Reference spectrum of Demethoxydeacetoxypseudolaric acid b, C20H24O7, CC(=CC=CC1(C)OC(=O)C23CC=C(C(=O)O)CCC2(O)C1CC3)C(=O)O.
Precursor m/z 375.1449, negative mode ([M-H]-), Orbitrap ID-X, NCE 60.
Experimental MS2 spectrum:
44.9976 [100]
59.0132 [13]
109.0651 [8]
71.0132 [5]
89.0237 [2]
